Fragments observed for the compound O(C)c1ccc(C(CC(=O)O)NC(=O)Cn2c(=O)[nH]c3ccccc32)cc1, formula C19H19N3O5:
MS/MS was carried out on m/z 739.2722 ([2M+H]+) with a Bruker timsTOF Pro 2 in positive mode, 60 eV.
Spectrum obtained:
179.072 (100)  137.060 (99)  147.057 (37)  175.051 (29)  192.080 (8)  161.061 (6)  135.083 (4).
Collision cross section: 269.8
